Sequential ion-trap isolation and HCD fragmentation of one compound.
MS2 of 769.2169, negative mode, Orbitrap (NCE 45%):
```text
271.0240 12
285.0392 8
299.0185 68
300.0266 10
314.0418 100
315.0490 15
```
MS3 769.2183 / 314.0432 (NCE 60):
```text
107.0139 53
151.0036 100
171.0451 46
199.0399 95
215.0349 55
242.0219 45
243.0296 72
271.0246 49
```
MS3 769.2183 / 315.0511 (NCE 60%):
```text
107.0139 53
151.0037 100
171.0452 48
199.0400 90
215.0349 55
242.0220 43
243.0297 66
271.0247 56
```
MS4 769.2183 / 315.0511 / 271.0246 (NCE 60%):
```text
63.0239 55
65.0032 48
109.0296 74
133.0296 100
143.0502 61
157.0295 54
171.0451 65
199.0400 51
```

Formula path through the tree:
C34H41O20-, minus C18H31O13 gives C16H10O7-
C34H41O20-, minus C18H30O13 gives C16H11O7-, minus C2H4O gives C14H7O6-
Adduct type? [M-H]-. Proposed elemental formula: C34H42O20. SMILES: COc1cc(-c2oc3cc(O)cc(O)c3c(=O)c2OC2OC(COC3OC(C)C(O)C(O)C3O)C(O)C(O)C2OC2OC(C)C(O)C(O)C2O)ccc1O. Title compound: Typhaneoside.
